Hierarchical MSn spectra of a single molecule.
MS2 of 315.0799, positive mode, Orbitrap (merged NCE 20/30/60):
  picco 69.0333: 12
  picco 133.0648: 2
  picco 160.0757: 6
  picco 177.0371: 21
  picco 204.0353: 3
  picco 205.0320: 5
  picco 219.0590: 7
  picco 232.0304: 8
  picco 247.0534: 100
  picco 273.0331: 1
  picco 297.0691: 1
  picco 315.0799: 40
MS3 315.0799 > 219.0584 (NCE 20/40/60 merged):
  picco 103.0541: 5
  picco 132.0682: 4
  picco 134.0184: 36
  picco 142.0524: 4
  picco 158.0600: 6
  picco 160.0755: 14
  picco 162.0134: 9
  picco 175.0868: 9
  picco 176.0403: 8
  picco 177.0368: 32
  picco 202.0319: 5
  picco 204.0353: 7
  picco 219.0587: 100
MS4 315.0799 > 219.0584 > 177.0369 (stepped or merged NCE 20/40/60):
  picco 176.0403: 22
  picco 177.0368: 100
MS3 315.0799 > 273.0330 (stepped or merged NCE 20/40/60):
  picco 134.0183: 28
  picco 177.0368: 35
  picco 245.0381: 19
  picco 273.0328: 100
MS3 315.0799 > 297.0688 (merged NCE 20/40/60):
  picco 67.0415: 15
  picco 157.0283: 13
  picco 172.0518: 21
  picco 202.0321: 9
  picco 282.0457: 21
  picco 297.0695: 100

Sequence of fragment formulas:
C16H15N2O3S+ -(C5H4O2)-> C11H11N2OS+ -(CH2N2)-> C10H9OS+
C16H15N2O3S+ -(C3H6)-> C13H9N2O3S+
C16H15N2O3S+ -(H2O)-> C16H13N2O2S+
{"adduct": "[M+H]+", "formula": "C16H14N2O3S", "smiles": "COc1ccc2oc(-c3csc(NC(=O)C4CC4)n3)cc2c1"}
